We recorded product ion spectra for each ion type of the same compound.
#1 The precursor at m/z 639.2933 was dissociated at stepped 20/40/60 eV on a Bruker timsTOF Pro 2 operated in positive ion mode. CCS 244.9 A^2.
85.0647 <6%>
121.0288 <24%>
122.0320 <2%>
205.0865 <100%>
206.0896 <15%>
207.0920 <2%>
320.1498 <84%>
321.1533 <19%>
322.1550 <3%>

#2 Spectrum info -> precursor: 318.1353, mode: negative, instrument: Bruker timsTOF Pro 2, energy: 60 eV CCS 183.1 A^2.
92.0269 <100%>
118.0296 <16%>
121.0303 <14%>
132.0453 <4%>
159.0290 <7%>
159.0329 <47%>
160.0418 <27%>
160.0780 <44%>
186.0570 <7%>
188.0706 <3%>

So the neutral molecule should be 319.1430 from 639.2933 as [2M+H]+, 319.1426 from 318.1353 as [M-H]-.
1. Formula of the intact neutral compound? C17H21NO5
2. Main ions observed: from the [2M+H]+ precursor, 320.1498 C17H22NO5+, 205.0865 C12H13O3+, 121.0288 C7H5O2+, 85.0647 C5H9O+
3. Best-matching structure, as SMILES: O=C(O)C1CCCN1C(=O)c1ccc(OCC2CCCO2)cc1
